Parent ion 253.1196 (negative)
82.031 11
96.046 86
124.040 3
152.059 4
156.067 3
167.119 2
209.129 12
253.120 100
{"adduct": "[M-H]-", "candidate_formulas": "C12H18N2O4 (+0.9 ppm), C13H19FN2S (+6.2 ppm), C12H21ClF2O (+7.8 ppm), C11H21F2O2P (+8.5 ppm), C12H18F4O (-9.8 ppm); 15 CHNOPSFCl formulas within 10 ppm", "formula": "C12H18N2O4", "neutral_losses": "CO2 (carbon dioxide) to 209.129", "smiles": "Cc1nc(C)c(C(=O)NC(C(=O)O)C(C)(C)C)o1", "instrument": "Bruker timsTOF Pro 2", "collision_energy": "stepped 20/40/60 eV", "ccs": "165.4"}
